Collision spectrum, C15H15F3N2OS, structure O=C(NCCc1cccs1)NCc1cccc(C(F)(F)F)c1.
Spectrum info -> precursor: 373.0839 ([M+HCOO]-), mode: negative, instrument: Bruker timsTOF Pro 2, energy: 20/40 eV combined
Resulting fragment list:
strong (>30%): 217.060 [C9H8F3N2O-]
medium (5-30%): 327.079 [C15H14F3N2OS-]
weak (<5%): 174.056 152.019
Collision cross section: 186.9
